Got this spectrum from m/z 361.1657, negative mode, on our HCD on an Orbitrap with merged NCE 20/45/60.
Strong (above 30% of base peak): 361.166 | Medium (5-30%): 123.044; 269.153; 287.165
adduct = [M-H]-
formula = C20H26O6
name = Enmein, 13-deoxy-19-hydroxy-, (19R)-
smiles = C=C1C(=O)C23C(=O)OC4CCC(C)(C)C5C(O)OCC45C2CCC1C3O
